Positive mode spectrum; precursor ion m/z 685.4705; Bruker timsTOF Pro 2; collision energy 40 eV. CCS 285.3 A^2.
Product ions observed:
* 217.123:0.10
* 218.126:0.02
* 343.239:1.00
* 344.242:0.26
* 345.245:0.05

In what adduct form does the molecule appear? [2M+H]+. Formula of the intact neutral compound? C21H30N2O2. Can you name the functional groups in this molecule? amide; secondary amine; benzene ring; pyrrolidine. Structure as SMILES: O=C(c1ccc(OCC2CCCCC2)cc1)N1CCC2CCC(C1)N2. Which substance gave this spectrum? 3-[4-(cyclohexylmethoxy)benzoyl]-3,9-diazabicyclo[4.2.1]nonane.
